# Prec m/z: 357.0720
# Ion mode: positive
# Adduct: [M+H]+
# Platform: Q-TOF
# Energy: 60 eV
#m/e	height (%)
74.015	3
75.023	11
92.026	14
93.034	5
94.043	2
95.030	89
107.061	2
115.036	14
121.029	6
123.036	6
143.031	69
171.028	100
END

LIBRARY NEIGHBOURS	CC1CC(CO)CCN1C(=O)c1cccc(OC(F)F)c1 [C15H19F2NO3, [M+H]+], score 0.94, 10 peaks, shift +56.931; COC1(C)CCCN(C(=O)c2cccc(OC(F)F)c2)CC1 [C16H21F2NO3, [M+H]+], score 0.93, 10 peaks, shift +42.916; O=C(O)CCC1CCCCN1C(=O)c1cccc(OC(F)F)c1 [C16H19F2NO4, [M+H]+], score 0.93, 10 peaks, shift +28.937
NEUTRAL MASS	356.0642
CANDIDATE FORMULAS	C10H17F5N2O2S2 (-1.2 ppm), C15H12ClF3N4O (-1.3 ppm), C15H14F2N2O4S (+1.4 ppm), C9H14ClF5N4O3 (-7.7 ppm); 142 CHNOPSFCl formulas within 10 ppm
FORMULA	C15H14F2N2O4S
FRAGMENTS	143.031 C7H5F2O+; 115.036 C6H5F2+; 75.023 C6H3+
SMILES	CS(=O)(=O)Nc1ccc(NC(=O)c2cccc(OC(F)F)c2)cc1
NAME	3-(difluoromethoxy)-N-(4-methanesulfonamidophenyl)benzamide
